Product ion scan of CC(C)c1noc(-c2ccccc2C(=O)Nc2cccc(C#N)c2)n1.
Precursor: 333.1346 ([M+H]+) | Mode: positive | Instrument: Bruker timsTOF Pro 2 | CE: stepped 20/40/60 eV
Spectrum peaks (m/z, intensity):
#1 (90.034 16%) <C6H4N+>
#2 (102.035 12%) <C7H4N+>
#3 (117.045 6%) <C7H5N2+>
#4 (130.030 26%) <C8H4NO+>
#5 (145.040 2%) <C8H5N2O+>
#6 (148.040 2%)
#7 (173.035 100%) <C9H5N2O2+>
#8 (215.082 4%) <C12H11N2O2+>
CCS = 182.9
